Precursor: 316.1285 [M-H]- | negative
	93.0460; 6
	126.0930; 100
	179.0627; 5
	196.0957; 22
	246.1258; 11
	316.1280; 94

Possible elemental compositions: C7H18F3N9S (-0.1 ppm), C16H22ClF2NO (-0.1 ppm), C14H18F3N3O2 (+2.1 ppm); 39 CHNOPSFCl formulas within 10 ppm
Which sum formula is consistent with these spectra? C14H18F3N3O2
Which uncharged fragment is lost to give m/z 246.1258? CHF3
Which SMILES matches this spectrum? CC1(C)CN(C(=O)Nc2cccnc2)CC(C)(C(F)(F)F)O1
Instrument: Bruker timsTOF Pro 2
Collision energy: 20 eV
CCS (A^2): 169.6
